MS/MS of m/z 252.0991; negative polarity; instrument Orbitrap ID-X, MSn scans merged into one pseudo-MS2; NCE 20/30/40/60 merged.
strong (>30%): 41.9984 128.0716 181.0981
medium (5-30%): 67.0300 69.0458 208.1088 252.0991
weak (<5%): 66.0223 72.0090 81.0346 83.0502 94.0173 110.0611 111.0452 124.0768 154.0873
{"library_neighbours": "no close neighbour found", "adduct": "[M-H]-", "formula": "C11H15N3O4", "fragments": "208.1088 C10H14N3O2-; 128.0716 C6H10NO2-; 69.0458 C3H5N2-; 67.0300 C3H3N2-; 41.9984 CNO-", "neutral_losses": "CO2 (carbon dioxide) to 208.1088", "smiles": "O=C(O)Cn1cc(NC(=O)C2CCCCO2)cn1"}
